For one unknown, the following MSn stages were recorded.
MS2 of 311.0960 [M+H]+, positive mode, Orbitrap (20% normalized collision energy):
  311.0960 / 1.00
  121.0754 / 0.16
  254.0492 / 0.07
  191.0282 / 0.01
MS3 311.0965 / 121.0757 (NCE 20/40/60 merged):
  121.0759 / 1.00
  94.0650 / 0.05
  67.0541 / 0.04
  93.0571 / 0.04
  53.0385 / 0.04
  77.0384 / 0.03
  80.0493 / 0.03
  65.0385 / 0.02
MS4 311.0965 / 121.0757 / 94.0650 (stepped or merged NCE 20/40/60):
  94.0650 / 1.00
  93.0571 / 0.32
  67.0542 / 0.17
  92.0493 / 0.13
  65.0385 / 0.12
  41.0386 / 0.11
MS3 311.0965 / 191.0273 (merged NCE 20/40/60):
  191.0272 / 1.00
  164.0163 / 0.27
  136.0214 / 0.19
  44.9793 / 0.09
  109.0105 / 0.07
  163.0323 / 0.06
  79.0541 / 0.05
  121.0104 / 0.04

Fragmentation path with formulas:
C16H15N4OS+, minus C9H6N2OS gives C7H9N2+, minus CHN gives C6H8N+
C16H15N4OS+, minus C7H8N2 gives C9H7N2OS+
Formula	C16H14N4OS
Smiles	Cc1cccc2sc(NC(=O)c3cc4c(nn3)CCC4)nc12
